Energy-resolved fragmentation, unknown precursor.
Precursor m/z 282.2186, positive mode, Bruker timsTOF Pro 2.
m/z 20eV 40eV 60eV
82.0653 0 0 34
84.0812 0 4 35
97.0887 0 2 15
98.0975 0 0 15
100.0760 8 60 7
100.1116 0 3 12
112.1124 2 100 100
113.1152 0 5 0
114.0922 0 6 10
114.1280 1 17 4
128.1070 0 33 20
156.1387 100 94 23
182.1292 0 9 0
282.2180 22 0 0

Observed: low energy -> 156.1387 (C9H18NO+) base peak; high energy -> 112.1124 (C7H14N+) base peak.
Adduct	[M+H]+
Fragments	156.1387 C9H18NO+; 128.1070 C7H14NO+; 114.1280 C7H16N+; 112.1124 C7H14N+; 100.1116 C6H14N+; 100.0760 C5H10NO+; 98.0975 C6H12N+; 97.0887 C6H11N+
Formula	C15H27N3O2
Name	4-[(5-tert-butyl-1,2,4-oxadiazol-3-yl)methyl]-2-(propan-2-yl)-1,4-oxazepane
Smiles	C1CCN(Cc2noc(C(C)(C)C)n2)CC(C(C)C)O1
